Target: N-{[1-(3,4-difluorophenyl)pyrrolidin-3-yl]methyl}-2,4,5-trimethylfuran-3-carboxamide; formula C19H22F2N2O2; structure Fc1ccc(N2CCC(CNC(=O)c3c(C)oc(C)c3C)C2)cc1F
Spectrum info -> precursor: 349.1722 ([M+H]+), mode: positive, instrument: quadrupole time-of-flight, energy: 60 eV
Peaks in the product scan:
# ProductMz	RelativeIntensity
137.0607	100
109.0658	26
95.0502	23
81.0714	5
79.0555	3
67.0559	3
142.0475	2
CCS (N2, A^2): 181.9
